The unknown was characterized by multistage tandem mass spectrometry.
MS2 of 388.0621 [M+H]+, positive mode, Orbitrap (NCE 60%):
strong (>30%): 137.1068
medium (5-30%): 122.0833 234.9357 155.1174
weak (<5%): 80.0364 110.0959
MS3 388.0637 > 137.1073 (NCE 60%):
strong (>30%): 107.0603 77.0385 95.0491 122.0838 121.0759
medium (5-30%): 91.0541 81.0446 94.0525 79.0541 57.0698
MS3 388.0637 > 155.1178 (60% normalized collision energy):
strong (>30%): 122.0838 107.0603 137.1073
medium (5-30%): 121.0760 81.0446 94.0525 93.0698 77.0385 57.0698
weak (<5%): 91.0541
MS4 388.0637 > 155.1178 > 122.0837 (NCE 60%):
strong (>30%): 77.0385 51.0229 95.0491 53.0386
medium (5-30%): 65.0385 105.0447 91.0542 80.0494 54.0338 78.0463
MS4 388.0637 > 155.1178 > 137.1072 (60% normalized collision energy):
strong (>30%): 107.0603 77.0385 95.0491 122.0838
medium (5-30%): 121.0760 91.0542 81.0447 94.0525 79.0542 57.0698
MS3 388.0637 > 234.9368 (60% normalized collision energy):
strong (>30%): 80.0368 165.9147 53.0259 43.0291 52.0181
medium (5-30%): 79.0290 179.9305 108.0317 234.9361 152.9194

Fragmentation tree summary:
C13H19IN5O+ -(C5H6IN3O)-> C8H13N2+
C13H19IN5O+ -(C8H15N3)-> C5H4IN2O+
1. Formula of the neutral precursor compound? C13H18IN5O
2. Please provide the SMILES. Cn1ncc(I)c1C(=O)NCc1cc(C(C)(C)C)n[nH]1
